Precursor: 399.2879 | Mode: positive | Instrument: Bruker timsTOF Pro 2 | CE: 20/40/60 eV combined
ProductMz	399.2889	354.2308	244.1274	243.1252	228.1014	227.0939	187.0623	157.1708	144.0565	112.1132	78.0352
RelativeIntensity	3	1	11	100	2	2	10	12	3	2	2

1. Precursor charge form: [M+H]+
2. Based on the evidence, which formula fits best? C22H34N6O
3. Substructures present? tertiary amine, urea, pyridine, pyrazole
4. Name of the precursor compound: 1-[3-tert-butyl-1-(pyridin-2-yl)-1H-pyrazol-5-yl]-3-cyclopentyl-3-[2-(dimethylamino)ethyl]urea
5. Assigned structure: c1c(C(C)(C)C)nn(-c2ccccn2)c1NC(=O)N(CCN(C)C)C1CCCC1
